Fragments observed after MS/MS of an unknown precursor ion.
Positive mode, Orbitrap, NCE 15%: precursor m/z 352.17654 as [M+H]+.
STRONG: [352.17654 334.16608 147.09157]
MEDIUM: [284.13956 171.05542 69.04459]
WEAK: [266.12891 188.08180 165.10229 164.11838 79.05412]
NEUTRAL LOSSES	H2O (water) to 334.16608
FORMULA	C19H21N5O2
SMILES	O=C(NC1CC(Cn2cccn2)CC1O)c1cccc(-c2ccn[nH]2)c1
